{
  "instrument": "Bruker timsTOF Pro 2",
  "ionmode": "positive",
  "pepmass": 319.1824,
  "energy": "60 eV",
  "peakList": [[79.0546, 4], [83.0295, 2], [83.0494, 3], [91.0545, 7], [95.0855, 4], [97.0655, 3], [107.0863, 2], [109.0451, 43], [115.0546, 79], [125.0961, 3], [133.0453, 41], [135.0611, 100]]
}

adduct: [M+H]+
formula: C18H23FN2O2
smiles: CC1(C)C(NC(=O)NC2CCc3ccc(F)cc32)C2CCOC21
